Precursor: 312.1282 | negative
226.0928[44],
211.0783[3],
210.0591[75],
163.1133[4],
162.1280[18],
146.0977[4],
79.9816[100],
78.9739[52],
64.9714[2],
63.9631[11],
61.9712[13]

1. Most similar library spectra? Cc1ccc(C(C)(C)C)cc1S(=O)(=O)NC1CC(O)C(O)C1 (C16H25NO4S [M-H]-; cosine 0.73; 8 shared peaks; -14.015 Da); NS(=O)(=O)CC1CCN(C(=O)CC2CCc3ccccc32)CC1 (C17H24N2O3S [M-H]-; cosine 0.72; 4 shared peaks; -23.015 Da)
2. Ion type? [M-H]-
3. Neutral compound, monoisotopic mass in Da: 313.1348
4. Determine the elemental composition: C15H23NO4S
5. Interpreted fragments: 210.0591 C10H12NO2S-, 79.9816 H2NO2S-, 78.9739 HNO2S-
6. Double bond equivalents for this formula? 5
7. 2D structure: Cc1ccc(C(C)(C)C)cc1S(=O)(=O)NCCCC(=O)O
8. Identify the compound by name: 4-(5-tert-butyl-2-methylbenzenesulfonamido)butanoic acid
9. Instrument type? Bruker timsTOF Pro 2
10. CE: 60 eV
11. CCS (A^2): 174.5
